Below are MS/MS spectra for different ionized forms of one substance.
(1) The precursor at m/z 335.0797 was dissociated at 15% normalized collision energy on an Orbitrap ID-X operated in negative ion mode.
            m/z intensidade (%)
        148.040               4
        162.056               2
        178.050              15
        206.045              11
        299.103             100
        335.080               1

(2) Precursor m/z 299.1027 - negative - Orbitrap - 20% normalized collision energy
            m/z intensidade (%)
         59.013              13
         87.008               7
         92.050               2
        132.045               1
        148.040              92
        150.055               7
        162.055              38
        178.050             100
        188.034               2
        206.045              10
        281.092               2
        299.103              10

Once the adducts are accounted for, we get 300.1103 from 335.0797 as [M+Cl]-; 300.1100 from 299.1027 as [M-H]-.
Question: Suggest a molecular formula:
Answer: C16H16N2O4
Question: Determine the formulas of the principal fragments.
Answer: from the [M-H]- precursor, 206.045 C10H8NO4-; 178.050 C9H8NO3-; 162.055 C9H8NO2-; 148.040 C8H6NO2-; 59.013 C2H3O2-
Question: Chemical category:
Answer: Benzenoids / Benzene and substituted derivatives
Question: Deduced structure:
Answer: O=C(Nc1ccccc1)C(O)C(O)C(=O)Nc1ccccc1
Question: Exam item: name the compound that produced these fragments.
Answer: 2,3-dihydroxy-N,N'-diphenylbutanediamide
